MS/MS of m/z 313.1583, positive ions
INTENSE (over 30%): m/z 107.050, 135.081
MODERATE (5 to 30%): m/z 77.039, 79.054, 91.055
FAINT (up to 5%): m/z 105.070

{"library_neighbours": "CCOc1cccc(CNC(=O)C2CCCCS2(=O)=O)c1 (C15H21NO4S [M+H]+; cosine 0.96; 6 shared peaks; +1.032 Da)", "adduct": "[M+H]+", "formula": "C15H24N2O3S", "diagnostic_ions": "91.055 = benzyl/tropylium, 77.039 = phenyl", "smiles": "CCNS(=O)(=O)C1CCN(Cc2cccc(OCC)c2)C1", "name": "1-[(3-ethoxyphenyl)methyl]-N-ethylpyrrolidine-3-sulfonamide", "instrument": "Bruker timsTOF Pro 2", "collision_energy": "40 eV", "ccs": "176.2"}
